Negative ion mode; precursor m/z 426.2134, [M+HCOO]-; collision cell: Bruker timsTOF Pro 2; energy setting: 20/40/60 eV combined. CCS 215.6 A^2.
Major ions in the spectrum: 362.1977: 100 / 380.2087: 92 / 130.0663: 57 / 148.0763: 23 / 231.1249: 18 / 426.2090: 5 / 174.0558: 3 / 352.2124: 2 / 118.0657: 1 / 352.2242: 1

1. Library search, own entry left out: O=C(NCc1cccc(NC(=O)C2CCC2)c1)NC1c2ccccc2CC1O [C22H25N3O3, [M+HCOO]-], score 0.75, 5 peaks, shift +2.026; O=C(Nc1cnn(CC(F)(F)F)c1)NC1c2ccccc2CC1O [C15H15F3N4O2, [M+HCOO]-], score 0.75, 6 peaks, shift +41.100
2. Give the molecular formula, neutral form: C21H27N5O2
3. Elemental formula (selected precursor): C22H28N5O4-
4. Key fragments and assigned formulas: 380.2087 C21H26N5O2-, 362.1977 C21H24N5O-, 231.1249 C12H15N4O-, 148.0763 C9H10NO-, 130.0663 C9H8N-
5. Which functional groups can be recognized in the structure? alcohol, tertiary amine, urea, benzene ring, pyridine, piperazine
6. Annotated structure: CN1CCN(c2ccc(CNC(=O)NC3c4ccccc4CC3O)cn2)CC1
7. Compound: 3-(2-hydroxy-2,3-dihydro-1H-inden-1-yl)-1-{[6-(4-methylpiperazin-1-yl)pyridin-3-yl]methyl}urea
